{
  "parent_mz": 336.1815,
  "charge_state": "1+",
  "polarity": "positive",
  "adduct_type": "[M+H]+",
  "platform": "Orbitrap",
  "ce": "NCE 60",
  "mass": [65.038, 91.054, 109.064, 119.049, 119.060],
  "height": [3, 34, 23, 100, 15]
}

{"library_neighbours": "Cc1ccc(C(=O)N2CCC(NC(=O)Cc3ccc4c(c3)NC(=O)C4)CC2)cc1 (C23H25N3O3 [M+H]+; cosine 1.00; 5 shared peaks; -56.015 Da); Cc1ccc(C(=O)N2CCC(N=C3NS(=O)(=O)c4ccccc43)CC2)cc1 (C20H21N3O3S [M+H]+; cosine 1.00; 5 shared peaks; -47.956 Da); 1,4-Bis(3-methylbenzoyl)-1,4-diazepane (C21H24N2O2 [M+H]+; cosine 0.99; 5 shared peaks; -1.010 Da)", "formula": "C19H21N5O", "fragments": "119.049 C8H7O+, 91.054 C7H7+, 65.038 C5H5+", "smiles": "Cc1ccc(C(=O)N2CCC(Nc3ncnn4cccc34)CC2)cc1"}
